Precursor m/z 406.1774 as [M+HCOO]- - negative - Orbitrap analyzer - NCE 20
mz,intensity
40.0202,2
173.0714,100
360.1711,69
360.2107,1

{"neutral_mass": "361.1790", "neutral_losses": "CH2O2 (formic acid from the adduct) to 360.1711", "formula": "C22H23N3O2", "smiles": "Cn1c(=O)ccc2ccc(NC(=O)NC3(C)CCCc4ccccc43)cc21"}
